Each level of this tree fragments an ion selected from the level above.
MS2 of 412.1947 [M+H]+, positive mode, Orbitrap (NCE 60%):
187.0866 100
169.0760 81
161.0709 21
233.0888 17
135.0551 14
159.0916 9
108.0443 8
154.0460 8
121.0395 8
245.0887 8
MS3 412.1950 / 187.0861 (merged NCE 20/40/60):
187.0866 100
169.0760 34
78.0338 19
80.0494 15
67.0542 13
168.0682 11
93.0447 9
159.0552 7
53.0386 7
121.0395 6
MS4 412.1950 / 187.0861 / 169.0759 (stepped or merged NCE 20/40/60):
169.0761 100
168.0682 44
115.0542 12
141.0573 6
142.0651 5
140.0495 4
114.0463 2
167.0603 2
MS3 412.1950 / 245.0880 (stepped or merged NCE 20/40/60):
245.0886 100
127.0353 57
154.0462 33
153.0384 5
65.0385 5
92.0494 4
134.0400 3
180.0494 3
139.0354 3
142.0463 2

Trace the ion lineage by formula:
C22H24F2N5O+, minus C11H13F2N3 gives C11H11N2O+, minus H2O gives C11H9N2+
C22H24F2N5O+, minus C8H13N3O gives C14H11F2N2+
Question: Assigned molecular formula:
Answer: C22H23F2N5O
Question: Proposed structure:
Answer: CN(C)C(=O)c1cccnc1N1CCC(c2ncc(-c3ccc(F)c(F)c3)[nH]2)CC1
